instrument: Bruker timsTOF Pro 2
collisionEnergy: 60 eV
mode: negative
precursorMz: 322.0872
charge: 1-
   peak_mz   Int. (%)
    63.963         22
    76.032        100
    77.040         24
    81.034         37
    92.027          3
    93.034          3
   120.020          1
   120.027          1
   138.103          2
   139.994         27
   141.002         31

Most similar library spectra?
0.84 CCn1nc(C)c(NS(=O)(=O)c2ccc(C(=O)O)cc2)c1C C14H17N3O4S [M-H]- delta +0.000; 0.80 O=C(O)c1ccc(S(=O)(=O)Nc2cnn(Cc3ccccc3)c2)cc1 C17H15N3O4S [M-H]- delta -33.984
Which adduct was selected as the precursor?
[M-H]-
Exact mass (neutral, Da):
323.0940
Write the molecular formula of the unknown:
C14H17N3O4S
Main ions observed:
141.002 C6H5O2S-, 93.034 C6H5O-, 77.040 C6H5-, 76.032 C6H4-, 63.963 O2S-
Anyone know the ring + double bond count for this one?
8
Report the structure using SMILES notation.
CC(C)(C)n1cc(NS(=O)(=O)c2ccc(C(=O)O)cc2)cn1
